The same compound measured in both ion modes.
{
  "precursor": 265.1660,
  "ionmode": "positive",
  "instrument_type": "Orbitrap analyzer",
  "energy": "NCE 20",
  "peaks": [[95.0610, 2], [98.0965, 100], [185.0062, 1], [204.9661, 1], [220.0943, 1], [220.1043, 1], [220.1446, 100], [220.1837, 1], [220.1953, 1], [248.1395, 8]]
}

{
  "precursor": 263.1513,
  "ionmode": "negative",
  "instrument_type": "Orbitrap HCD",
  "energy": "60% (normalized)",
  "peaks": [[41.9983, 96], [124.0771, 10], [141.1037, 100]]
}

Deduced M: 264.1587 from 265.1660 as [M+H]+, 264.1586 from 263.1513 as [M-H]-.
Formula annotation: C13H20N4O2. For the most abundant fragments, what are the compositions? from the [M+H]+ precursor, 248.1395 C13H18N3O2+, 220.1446 C12H18N3O+, 98.0965 C6H12N+. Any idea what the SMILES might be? Cn1cc(CC(=O)NC2(C(N)=O)CCCCC2)cn1.
